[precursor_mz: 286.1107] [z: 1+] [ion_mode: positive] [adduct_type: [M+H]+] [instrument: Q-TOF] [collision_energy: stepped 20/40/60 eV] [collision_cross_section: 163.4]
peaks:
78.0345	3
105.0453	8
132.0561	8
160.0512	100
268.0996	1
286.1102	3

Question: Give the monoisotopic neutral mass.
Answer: 285.1026
Question: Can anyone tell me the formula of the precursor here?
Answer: C14H13FN5O+
Question: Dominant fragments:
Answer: 160.0512 C8H6N3O+, 132.0561 C7H6N3+
Question: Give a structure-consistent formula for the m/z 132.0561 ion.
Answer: C7H6N3+
Question: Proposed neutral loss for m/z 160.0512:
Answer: C6H7FN2
Question: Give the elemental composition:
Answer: C14H12FN5O
Question: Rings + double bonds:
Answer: 11
Question: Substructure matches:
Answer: amide, pyridine, pyrazole, pyrimidine, aryl fluoride
Question: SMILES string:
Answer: c1(CNC(=O)c2cnn3ccc(C)nc23)ccc(F)cn1
